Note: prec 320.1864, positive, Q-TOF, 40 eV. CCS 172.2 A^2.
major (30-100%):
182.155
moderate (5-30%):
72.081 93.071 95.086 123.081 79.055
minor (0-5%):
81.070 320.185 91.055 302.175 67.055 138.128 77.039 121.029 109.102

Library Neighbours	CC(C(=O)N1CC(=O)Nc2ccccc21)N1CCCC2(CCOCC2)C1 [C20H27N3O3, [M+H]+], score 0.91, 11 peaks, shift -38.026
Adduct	[M+H]+
Formula	C18H25NO4
Smiles	O=C(O)c1ccccc1OCCN1CCCC2(CCOCC2)C1
Name	2-(2-{9-oxa-2-azaspiro[5.5]undecan-2-yl}ethoxy)benzoic acid
